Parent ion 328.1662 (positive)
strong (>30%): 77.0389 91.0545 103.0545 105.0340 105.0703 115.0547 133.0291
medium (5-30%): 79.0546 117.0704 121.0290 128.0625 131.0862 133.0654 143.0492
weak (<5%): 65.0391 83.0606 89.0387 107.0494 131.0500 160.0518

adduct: [M+H]+
neutral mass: 327.1583
formula: C18H21N3O3
fragments: 115.0547 C9H7+, 91.0545 C7H7+, 77.0389 C6H5+
smiles: Cc1cnn(C2C(O)CC2NC(=O)c2ccccc2OC2CC2)c1
instrument: Bruker timsTOF Pro 2
collision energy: 60 eV
ccs: 177.2
